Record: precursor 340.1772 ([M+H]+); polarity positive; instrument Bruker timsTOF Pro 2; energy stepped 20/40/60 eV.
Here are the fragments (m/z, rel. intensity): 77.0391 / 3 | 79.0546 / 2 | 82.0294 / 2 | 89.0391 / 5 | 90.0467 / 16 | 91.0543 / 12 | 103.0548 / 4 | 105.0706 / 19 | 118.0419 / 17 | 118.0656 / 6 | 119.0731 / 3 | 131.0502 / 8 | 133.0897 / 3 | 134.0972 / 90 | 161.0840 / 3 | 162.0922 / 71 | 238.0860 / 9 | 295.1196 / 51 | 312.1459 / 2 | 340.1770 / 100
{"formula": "C18H21N5O2", "smiles": "CCN(Cc1ccc(C(=O)N(C)C)cc1)c1ncnc2onc(C)c12"}
